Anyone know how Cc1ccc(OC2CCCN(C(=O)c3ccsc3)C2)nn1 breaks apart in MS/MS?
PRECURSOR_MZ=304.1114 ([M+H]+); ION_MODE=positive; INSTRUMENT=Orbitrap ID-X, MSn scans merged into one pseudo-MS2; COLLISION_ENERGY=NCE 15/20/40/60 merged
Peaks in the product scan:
strong (>30%): 110.9898 [C5H3OS+] 194.0633 [C10H12NOS+]
medium (5-30%): 82.9949 [C4H3S+]
weak (<5%): 73.0106
